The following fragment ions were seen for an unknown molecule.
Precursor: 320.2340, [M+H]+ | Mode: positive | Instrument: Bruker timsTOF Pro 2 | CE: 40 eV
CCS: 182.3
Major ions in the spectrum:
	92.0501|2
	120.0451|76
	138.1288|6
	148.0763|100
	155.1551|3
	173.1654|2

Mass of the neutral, [M+H]+ basis: 320.2340 - 1.0073 = 319.2267 Da
A 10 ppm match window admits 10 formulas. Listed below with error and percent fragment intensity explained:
C15H30FN3O3 -1.2 ppm, 6%
C18H29N3O2 +2.3 ppm, 100%
C13H30ClN7 +5.0 ppm, 98%
C11H26FN9O +7.2 ppm, 6%
No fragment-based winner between C18H29N3O2 and C13H30ClN7; C18H29N3O2 is assigned (+2.3 ppm, RDBE 6).
Diagnostic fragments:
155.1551 C9H19N2+, loss of C9H11NO2
148.0763 C9H10NO+, loss of C9H20N2O
138.1288 C9H16N+, loss of C9H14N2O2
120.0451 C7H6NO+, loss of C11H24N2O
Q: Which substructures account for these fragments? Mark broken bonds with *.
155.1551 *NCC1(*)CCN(C(C)C)CC1
148.0763 *C(=O)c1cc[nH]c1C1CCC1
138.1288 *CC1(*)CCN(C(C)C)CC1
Output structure CC(C)N1CCC(O)(CNC(=O)c2cc[nH]c2C2CCC2)CC1, formula C18H29N3O2.
